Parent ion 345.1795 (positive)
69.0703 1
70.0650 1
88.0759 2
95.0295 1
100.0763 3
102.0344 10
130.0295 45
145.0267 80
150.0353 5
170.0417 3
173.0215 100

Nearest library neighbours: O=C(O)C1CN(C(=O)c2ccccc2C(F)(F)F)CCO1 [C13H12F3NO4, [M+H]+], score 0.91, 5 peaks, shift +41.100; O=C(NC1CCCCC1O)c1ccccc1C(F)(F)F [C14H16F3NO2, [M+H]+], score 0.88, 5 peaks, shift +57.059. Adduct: [M+H]+. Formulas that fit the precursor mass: C13H25N6O3P (-1.0 ppm), C11H28N4O6S (-2.1 ppm), C17H23F3N2O2 (+3.1 ppm), C12H21F5N6 (-7.4 ppm); 49 CHNOPSFCl formulas within 10 ppm. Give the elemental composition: C17H23F3N2O2. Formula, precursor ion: C17H24F3N2O2+. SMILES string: CC(C)C(CNC(=O)c1ccccc1C(F)(F)F)N1CCOCC1. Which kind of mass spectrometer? Bruker timsTOF Pro 2. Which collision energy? 60 eV. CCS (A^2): 172.8.
